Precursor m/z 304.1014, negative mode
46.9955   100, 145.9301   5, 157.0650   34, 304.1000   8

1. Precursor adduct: [M-H]-
2. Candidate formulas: C16H19NO3S (+0.4 ppm), C14H13F2N5O (-0.5 ppm), C11H22F3NOS2 (-2.7 ppm), C16H17ClFN3 (-2.7 ppm), C13H17F2NO5 (+3.9 ppm); 19 CHNOPSFCl formulas within 5 ppm
3. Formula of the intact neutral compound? C16H19NO3S
4. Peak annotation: 46.9955 CH3S-
5. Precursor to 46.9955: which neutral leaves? C15H15NO3
6. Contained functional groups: carboxylic acid; secondary amine; thioether; benzene ring; furan
7. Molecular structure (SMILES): C(CCSC)(NCc1ccc(-c2ccccc2)o1)C(=O)O
8. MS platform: Orbitrap ID-X
9. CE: NCE 30
